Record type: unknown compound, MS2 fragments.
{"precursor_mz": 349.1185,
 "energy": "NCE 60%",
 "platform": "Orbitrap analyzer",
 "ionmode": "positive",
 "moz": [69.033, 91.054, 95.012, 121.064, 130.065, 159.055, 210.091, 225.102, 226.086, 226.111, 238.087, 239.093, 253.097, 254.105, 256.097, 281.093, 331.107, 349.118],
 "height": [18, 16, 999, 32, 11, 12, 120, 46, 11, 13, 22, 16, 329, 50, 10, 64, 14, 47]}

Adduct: [M+H]+
Precursor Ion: C20H17N2O4+
Formula: C20H16N2O4
Rdbe: 14
Smiles: Cc1cc(C)c2oc(-c3cc(NC(=O)c4ccco4)ccc3O)nc2c1
